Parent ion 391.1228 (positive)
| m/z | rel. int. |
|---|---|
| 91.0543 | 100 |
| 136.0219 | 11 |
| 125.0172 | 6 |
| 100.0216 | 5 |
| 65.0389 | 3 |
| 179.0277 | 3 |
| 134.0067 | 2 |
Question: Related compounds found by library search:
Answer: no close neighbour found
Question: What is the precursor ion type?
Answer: [M+H]+
Question: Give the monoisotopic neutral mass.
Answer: 390.1150
Question: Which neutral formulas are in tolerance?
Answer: C21H18N4O2S (+1.2 ppm), C13H22N6O4S2 (+2.9 ppm), C16H18F4N4OS (+4.6 ppm), C16H26Cl2F2O4 (-5.4 ppm), C25H20ClFO (-8.1 ppm); 156 CHNOPSFCl formulas within 10 ppm
Question: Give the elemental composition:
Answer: C21H18N4O2S
Question: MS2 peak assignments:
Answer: 179.0277 C8H7N2OS+; 125.0172 C5H5N2S+; 91.0543 C7H7+
Question: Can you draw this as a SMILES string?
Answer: O=C(CCc1nc(-c2ccsc2)no1)N(Cc1ccccc1)c1ccccn1
Question: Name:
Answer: N-benzyl-N-(pyridin-2-yl)-3-[3-(thiophen-3-yl)-1,2,4-oxadiazol-5-yl]propanamide
Question: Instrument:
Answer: Bruker timsTOF Pro 2
Question: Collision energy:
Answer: 60 eV
Question: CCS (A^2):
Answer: 186.6
